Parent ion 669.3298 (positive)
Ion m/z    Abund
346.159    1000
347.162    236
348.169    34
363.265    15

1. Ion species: [2M+Na]+
2. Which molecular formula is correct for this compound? C18H23F2NO2
3. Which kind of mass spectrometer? Bruker timsTOF Pro 2
4. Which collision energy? 60 eV
5. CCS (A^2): 263.3
